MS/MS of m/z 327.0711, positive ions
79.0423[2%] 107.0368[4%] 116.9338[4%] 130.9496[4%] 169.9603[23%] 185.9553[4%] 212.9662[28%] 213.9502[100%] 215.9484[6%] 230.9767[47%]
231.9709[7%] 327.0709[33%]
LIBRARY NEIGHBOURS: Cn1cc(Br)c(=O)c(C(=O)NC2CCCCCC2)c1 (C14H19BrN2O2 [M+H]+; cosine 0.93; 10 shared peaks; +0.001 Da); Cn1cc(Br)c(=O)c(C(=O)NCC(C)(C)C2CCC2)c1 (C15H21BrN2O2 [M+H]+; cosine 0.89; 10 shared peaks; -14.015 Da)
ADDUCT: [M+H]+
NEUTRAL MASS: 326.0630
FORMULA: C14H19BrN2O2
FRAGMENTS: 230.9767 C7H8BrN2O2+, 213.9502 C7H5BrNO2+, 212.9662 C7H6BrN2O+, 185.9553 C6H5BrNO+, 169.9603 C6H5BrN+, 107.0368 C6H5NO+
GROUPS: amide; pyridine; aryl bromide
SMILES: CC1CCC(NC(=O)c2cn(C)cc(Br)c2=O)CC1
NAME: 5-bromo-1-methyl-4-oxo-N-[(1r,4r)-4-methylcyclohexyl]-1,4-dihydropyridine-3-carboxamide
INSTRUMENT: Bruker timsTOF Pro 2
COLLISION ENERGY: 20/40/60 eV combined
CCS: 173.2
